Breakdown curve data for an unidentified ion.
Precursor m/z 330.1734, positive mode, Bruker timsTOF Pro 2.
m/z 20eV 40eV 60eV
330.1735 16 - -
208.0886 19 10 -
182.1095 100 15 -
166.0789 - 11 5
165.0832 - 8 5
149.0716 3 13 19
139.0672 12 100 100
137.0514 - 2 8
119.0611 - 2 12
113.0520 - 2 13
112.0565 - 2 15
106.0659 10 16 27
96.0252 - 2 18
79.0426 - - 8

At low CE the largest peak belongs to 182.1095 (C9H13FN3+); by high CE, 139.0672 (C7H8FN2+) is largest.
adduct: [M+H]+
fragments: 208.0886 C10H11FN3O+; 182.1095 C9H13FN3+; 166.0789 C8H9FN3+; 149.0716 C8H9N2O+; 139.0672 C7H8FN2+; 113.0520 C5H6FN2+; 96.0252 C5H3FN+
formula: C17H20FN5O
smiles: CC(NC(=O)N1CCN(c2ncccc2F)CC1)c1cccnc1
